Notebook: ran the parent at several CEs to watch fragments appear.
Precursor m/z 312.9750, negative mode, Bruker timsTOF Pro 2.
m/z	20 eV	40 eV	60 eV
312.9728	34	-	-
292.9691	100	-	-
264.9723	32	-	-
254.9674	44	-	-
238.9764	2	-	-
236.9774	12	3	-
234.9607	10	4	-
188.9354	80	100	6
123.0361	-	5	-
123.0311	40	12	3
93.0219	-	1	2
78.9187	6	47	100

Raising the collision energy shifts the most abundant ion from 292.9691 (C10H6BrN4O2-) to 78.9187 (Br-).
Adduct: [M-H]-
Fragments: 292.9691 C10H6BrN4O2-, 264.9723 C9H6BrN4O-, 188.9354 C6H3BrFO-, 123.0311 C4H3N4O-, 78.9187 Br-
Formula: C10H8BrFN4O2
Smiles: O=C(COc1ccc(Br)cc1F)Nc1nnc[nH]1
Name: 2-(4-bromo-2-fluorophenoxy)-N-(4H-1,2,4-triazol-3-yl)acetamide
